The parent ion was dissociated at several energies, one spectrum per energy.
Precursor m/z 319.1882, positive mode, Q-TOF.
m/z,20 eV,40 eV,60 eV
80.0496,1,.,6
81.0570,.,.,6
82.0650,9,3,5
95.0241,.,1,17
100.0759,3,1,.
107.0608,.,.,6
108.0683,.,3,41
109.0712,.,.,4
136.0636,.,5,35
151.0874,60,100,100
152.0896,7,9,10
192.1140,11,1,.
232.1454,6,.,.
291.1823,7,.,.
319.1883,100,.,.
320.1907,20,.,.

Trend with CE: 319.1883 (C15H23N6O2+) dominant early, 151.0874 (C8H11N2O+) dominant late.
Determine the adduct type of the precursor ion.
[M+H]+
Write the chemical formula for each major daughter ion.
192.1140 C10H14N3O+; 151.0874 C8H11N2O+; 108.0683 C6H8N2+; 95.0241 C4H3N2O+
Formula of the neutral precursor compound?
C15H22N6O2
Canonical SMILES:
O=C(c1cc(C(C)(C)C)n[nH]1)N1CCC(O)(Cn2ccnn2)C1
What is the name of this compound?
1-(3-tert-butyl-1H-pyrazole-5-carbonyl)-3-[(1H-1,2,3-triazol-1-yl)methyl]pyrrolidin-3-ol
